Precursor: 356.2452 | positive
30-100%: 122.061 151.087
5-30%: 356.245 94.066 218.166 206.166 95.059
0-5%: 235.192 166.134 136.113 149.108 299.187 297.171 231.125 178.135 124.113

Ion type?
[M+H]+
Which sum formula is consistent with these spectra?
C20H29N5O
Q: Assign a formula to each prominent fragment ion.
218.166 C13H20N3+; 206.166 C12H20N3+; 151.087 C8H11N2O+; 122.061 C7H8NO+; 94.066 C6H8N+
Interpret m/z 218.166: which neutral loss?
C7H10N2O
Deduced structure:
n1ccc(C2C(CNCc3nc(C)ccc3O)CCCN2C2CC2)n1C
MS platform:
Bruker timsTOF Pro 2
Collision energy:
stepped 20/40/60 eV
Collision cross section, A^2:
186.5
